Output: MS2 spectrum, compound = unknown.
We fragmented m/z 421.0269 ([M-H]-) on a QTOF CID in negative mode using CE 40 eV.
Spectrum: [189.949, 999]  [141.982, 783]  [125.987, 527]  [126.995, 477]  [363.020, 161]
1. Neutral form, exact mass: 422.0339
2. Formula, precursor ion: C18H14ClN2O6S-
3. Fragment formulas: 363.020 C16H12ClN2O4S-, 189.949 C6H3ClO3S-, 126.995 C6H4ClO-
4. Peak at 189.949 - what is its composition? C6H3ClO3S-
5. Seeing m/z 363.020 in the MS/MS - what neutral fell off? C2H2O2
6. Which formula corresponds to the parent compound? C18H15ClN2O6S
7. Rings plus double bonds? 12
8. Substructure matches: carboxylic acid, methoxy, aniline nitrogen, sulfonamide, benzene ring, pyridine, aryl chloride
9. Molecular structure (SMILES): COc1ccc(NS(=O)(=O)c2ccc(OCC(=O)O)c(Cl)c2)c2ncccc12
